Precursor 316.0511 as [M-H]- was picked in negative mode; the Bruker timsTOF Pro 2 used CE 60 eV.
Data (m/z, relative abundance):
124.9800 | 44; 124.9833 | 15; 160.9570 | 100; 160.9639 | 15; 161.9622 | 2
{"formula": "C14H17Cl2NO3", "smiles": "Clc1cc(Cl)ccc1OCCN1CCCC(C(=O)O)C1"}
